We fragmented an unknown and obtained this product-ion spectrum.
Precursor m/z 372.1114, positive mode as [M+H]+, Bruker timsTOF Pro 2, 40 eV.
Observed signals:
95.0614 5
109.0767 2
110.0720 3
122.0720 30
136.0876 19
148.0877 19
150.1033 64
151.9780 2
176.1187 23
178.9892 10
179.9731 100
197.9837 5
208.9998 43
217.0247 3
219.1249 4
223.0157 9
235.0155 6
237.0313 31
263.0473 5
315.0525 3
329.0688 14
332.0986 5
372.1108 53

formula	C15H16F3N5OS
smiles	Cc1ccc(N2CCCN(C(=O)c3ncsc3C(F)(F)F)CC2)nn1
